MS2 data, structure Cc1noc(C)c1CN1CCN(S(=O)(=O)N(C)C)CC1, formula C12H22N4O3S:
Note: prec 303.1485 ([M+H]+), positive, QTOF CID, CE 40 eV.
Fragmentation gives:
<msms>
<peak mz="68.050" intensity="0.909" assignment="C4H6N+"/>
<peak mz="83.061" intensity="0.062" assignment="C4H7N2+"/>
<peak mz="85.076" intensity="0.055" assignment="C4H9N2+"/>
<peak mz="110.060" intensity="1.000" assignment="C6H8NO+"/>
<peak mz="149.038" intensity="0.161"/>
</msms>
Collision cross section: 165.4
